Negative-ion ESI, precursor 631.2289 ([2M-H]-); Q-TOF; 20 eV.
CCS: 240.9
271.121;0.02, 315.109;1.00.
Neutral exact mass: 316.1172. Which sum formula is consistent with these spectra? C15H16N4O4. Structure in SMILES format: O=C(O)c1ccc(C(=O)N2CCCCC2c2nc(=O)[nH][nH]2)cc1.
